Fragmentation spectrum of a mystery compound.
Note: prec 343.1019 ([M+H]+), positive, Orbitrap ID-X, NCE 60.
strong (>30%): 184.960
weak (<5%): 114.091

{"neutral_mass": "342.0943", "precursor_ion": "C15H24BrN2O2+", "fragments": "184.960 C7H6BrO+, 114.091 C6H12NO+", "formula": "C15H23BrN2O2", "rdbe": "5", "groups": "secondary amine, tertiary amine, benzene ring, morpholine, aryl bromide", "smiles": "CCOc1ccc(CNCCN2CCOCC2)cc1Br"}
